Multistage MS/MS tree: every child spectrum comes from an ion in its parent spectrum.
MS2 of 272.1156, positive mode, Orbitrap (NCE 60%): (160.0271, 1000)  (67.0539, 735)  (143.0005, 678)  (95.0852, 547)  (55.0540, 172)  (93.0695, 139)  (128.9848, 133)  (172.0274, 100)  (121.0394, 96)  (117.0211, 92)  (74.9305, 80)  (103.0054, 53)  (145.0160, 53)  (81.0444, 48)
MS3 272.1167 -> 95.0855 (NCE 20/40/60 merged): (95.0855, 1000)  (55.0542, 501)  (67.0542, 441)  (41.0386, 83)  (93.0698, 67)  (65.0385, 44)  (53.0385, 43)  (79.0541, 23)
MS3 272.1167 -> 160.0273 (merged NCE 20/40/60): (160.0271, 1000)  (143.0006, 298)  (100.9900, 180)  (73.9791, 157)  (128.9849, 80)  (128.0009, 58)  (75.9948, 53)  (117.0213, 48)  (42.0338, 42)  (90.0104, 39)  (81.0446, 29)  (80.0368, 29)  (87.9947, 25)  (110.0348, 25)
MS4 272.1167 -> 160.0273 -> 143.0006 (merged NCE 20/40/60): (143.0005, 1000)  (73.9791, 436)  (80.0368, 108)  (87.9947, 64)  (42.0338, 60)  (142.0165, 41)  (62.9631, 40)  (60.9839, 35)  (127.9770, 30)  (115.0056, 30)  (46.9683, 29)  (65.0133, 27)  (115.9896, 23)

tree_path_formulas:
C12H19ClN3O2+ -(C5H8ClN3O2)-> C7H11+
C12H19ClN3O2+ -(C7H12O)-> C5H7ClN3O+ -(H3N)-> C5H4ClN2O+
{"adduct": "[M+H]+", "formula": "C12H18ClN3O2", "smiles": "COc1ncc(Cl)c(NCC2(O)CCCCC2)n1"}
